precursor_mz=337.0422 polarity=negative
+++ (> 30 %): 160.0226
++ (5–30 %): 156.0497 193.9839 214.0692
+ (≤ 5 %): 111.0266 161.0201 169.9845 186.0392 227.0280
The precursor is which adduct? [M-H]-. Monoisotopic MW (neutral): 338.0492. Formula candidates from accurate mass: C15H15ClN2O3S (+0.8 ppm), C11H19N2O4PS2 (-8.6 ppm), C10H11N8O2PS (+9.3 ppm); 122 CHNOPSFCl formulas within 10 ppm. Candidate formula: C15H15ClN2O3S. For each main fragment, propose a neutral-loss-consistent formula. 227.0280 C12H7N2OS-, 193.9839 C9H5ClNS-, 160.0226 C9H6NS-. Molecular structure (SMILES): CCC(C)(NC(=O)c1csc(-c2ccccc2Cl)n1)C(=O)O. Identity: 2-{[2-(2-chlorophenyl)-1,3-thiazol-4-yl]formamido}-2-methylbutanoic acid. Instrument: Bruker timsTOF Pro 2. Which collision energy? 40 eV. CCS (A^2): 183.8.
